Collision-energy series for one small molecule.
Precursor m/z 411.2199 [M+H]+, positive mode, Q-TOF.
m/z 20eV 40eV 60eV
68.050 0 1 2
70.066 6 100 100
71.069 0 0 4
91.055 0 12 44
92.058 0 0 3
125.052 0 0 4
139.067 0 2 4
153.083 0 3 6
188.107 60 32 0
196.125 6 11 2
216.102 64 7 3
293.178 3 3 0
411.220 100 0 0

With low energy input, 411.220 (C23H28FN4O2+) is the prominent product ion; with high energy input, 70.066 (C4H8N+) is.
1. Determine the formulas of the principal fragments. 216.102 C13H14NO2+; 196.125 C10H15FN3+; 188.107 C12H14NO+; 91.055 C7H7+; 70.066 C4H8N+
2. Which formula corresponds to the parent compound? C23H27FN4O2
3. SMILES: O=C(C1CCCN1C(=O)Cc1ccccc1)N1CCCN(c2ncccc2F)CC1
